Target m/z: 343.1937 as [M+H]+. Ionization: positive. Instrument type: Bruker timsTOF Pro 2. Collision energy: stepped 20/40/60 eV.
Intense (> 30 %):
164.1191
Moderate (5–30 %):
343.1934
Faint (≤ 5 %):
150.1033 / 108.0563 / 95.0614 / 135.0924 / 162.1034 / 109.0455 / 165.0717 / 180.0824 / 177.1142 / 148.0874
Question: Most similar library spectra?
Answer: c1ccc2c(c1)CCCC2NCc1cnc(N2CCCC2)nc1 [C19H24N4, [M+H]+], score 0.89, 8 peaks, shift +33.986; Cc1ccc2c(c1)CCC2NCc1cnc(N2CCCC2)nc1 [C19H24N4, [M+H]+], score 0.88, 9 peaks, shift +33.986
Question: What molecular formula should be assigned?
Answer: C19H23FN4O
Question: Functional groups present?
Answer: secondary amine; benzene ring; pyrrolidine; pyrimidine; aryl fluoride
Question: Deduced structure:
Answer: C1CCCN1c1ncc(CNC2CCCOc3ccc(F)cc32)cn1
